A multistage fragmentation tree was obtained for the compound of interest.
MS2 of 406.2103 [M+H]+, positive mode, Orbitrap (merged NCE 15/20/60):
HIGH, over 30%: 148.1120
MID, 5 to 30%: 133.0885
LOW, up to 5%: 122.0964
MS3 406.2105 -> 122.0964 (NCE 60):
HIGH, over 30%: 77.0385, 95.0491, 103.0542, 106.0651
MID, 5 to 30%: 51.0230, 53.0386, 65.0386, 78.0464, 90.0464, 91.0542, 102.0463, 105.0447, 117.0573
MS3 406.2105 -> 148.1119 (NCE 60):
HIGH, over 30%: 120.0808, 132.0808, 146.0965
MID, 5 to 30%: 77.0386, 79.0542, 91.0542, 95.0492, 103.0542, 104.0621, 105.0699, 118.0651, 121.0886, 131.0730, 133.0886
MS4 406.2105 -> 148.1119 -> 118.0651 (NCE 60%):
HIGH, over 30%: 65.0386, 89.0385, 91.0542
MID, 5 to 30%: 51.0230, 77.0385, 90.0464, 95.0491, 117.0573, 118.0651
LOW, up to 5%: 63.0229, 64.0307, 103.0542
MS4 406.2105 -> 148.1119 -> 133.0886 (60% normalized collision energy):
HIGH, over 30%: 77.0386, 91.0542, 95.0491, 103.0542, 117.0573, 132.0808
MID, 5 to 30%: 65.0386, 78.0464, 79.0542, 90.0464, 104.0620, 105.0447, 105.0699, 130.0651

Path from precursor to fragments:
C22H27F3N3O+ -(C14H15F3N2O)-> C8H12N+
C22H27F3N3O+ -(C12H13F3N2O)-> C10H14N+ -(C2H6)-> C8H8N+
C22H27F3N3O+ -(C12H13F3N2O)-> C10H14N+ -(CH3)-> C9H11N+
formula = C22H26F3N3O
smiles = CC(NC(=O)C1CNCC1c1ccc(C(F)(F)F)cc1)c1ccc(N(C)C)cc1
